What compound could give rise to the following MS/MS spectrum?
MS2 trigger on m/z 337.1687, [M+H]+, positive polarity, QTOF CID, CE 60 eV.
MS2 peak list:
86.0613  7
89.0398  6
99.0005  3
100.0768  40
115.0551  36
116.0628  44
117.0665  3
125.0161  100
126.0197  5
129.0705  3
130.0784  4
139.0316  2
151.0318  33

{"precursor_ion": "C18H26ClN2O2+", "formula": "C18H25ClN2O2", "groups": "amide, benzene ring, aryl chloride", "smiles": "CNC(=O)CCCC(=O)N1CCCCCC1c1ccc(Cl)cc1"}
